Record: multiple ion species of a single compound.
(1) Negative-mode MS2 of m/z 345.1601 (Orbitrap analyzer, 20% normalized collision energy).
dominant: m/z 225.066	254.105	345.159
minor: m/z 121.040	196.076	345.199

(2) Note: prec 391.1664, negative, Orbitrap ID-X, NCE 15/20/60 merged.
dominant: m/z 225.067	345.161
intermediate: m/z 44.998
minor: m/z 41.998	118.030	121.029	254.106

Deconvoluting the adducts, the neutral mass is 346.1674 from 345.1601 as [M-H]-; 346.1682 from 391.1664 as [M+HCOO]-.
Formula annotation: C22H22N2O2
Annotated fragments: from the [M-H]- precursor, 254.105 C15H14N2O2-; 225.066 C13H9N2O2-; 121.040 C6H5N2O-
Which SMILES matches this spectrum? CCOc1ccc(C(Cc2ccccc2)NC(=O)c2ccncc2)cc1
